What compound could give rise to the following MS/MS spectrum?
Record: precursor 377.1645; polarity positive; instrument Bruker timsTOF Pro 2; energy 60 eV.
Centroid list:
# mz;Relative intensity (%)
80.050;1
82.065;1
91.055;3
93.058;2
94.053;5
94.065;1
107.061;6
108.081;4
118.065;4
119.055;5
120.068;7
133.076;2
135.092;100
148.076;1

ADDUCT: [M+H]+
NEUTRAL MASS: 376.1569
PRECURSOR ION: C18H25N4O3S+
FRAGMENTS: 135.092 C8H11N2+; 120.068 C7H8N2+; 107.061 C6H7N2+
DIAGNOSTIC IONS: 91.055 = benzyl/tropylium
FORMULA: C18H24N4O3S
RDBE: 9
GROUPS: amide, sulfonamide, benzene ring, imidazole
SMILES: CNC(=O)c1cccc(CN(Cc2cn3c(n2)CCCC3)S(C)(=O)=O)c1
NAME: 3-{[N-({5H,6H,7H,8H-imidazo[1,2-a]pyridin-2-yl}methyl)methanesulfonamido]methyl}-N-methylbenzamide
